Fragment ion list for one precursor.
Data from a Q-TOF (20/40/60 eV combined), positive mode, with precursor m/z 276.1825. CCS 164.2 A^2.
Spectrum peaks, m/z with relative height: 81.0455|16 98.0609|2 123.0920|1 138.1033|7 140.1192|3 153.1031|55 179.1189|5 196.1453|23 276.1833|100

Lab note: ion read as [M+H]+, so M = 276.1825 - 1.0073 = 275.1752 Da.
Mass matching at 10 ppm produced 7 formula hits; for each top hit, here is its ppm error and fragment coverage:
C11H22FN5O2 -1.9 ppm, 100%
C14H21N5O +2.2 ppm, 100%
C12H26N3O2P -3.8 ppm, 100%
C13H25NO5 +7.1 ppm, 31%
Rather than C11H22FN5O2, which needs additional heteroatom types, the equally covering C14H21N5O is selected (+2.2 ppm, RDBE 7).
Working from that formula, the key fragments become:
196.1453 C10H18N3O+, loss of C4H4N2
179.1189 C10H15N2O+, loss of C4H7N3
153.1031 C8H13N2O+, loss of C6H9N3
140.1192 C7H14N3+, loss of C7H8N2O
138.1033 C7H12N3+, loss of C7H10N2O
81.0455 C4H5N2+, loss of C10H17N3O
Substructure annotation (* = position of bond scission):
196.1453 *N1CCCC(c2nnc(CC)o2)C1C
179.1189 *CCCC(c1nnc(CC)o1)C(*)C
81.0455 *Cc1ccn[nH]1
Result: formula C14H21N5O, SMILES C(c1ccn[nH]1)N1CCCC(c2nnc(CC)o2)C1C
